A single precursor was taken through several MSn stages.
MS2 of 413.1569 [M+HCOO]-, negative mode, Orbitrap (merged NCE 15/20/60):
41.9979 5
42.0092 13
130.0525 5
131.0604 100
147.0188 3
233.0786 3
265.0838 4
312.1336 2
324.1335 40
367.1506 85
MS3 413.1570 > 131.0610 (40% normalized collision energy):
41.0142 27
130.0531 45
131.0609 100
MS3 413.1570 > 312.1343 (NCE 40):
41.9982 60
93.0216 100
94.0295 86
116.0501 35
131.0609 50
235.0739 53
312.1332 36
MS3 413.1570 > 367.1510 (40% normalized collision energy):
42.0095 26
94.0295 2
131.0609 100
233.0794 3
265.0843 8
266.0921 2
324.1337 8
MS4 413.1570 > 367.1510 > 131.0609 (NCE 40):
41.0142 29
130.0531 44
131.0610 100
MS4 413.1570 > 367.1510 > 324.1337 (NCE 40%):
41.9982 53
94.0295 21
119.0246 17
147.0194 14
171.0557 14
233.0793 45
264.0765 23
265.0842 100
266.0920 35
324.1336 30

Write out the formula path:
C19H21N6O5- -(C11H14N4O5)-> C8H7N2-
C19H21N6O5- -(CH2O2)-> C18H19N6O3- -(C10H12N4O3)-> C8H7N2-
Which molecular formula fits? C18H20N6O3. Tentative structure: COCCOc1cc(C(=O)NCc2nnnn2-c2ccc(C)cc2)ccn1.
